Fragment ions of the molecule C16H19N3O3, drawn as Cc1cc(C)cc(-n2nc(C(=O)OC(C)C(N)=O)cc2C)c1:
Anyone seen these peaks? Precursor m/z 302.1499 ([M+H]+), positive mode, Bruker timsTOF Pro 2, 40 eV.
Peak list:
High (> 30 %): 213.1029 [C13H13N2O+] | Mid (5–30 %): 169.0767 [C11H9N2+] 170.0845 [C11H10N2+] | Low (≤ 5 %): 117.0711 143.0739 144.0817 155.0610 158.0971 198.0789 [C12H10N2O+]
